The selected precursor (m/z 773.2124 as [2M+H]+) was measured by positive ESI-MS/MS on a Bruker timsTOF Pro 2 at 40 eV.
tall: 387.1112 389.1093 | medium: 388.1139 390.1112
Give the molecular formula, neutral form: C20H19ClN2O4. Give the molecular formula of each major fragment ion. 387.1112 C20H20ClN2O4+. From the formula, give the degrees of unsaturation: 12.
